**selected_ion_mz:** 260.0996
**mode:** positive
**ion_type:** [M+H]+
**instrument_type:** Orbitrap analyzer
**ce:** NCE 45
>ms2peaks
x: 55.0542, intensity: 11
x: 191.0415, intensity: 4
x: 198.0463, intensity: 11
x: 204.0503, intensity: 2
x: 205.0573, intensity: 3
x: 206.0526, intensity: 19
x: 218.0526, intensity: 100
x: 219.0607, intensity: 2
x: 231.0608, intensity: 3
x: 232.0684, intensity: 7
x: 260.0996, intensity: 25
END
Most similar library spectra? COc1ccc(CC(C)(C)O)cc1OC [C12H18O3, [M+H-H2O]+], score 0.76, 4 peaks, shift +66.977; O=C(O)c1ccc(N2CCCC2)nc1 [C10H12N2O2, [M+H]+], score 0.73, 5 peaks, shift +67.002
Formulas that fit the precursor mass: C14H11F2N3 (+0.8 ppm), C7H19FN3O2PS (+1.4 ppm), C11H12F3N3O (-3.6 ppm); 9 CHNOPSFCl formulas within 5 ppm
Elemental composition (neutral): C14H11F2N3
What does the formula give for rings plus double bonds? 10
What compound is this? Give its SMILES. N#Cc1cnc2c(F)cc(F)cc2c1N1CCCC1
